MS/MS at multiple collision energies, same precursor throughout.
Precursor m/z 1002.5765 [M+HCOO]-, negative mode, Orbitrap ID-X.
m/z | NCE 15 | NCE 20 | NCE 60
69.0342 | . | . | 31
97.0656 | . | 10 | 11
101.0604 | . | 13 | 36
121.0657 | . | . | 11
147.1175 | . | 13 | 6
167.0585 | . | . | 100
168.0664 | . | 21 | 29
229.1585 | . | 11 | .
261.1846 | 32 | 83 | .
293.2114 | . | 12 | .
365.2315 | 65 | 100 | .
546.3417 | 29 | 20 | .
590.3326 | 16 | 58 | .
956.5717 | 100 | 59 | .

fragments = 956.5717 C53H82NO14-, 121.0657 C8H9O-, 101.0604 C5H9O2-, 97.0656 C6H9O-, 69.0342 C4H5O-
formula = C53H83NO14
class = Phenylpropanoids and polyketides > Macrolide lactams
smiles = COC1CC2CCC(C)C(O)(O2)C(=O)C(=O)N2CCCCC2C(=O)OC(C(C)CC2CCC(OCCO)C(OC)C2)CC(=O)C(C)C=C(C)C(O)C(OC)C(=O)C(C)CC(C)C=CC=CC=C1C
name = 001, RAD
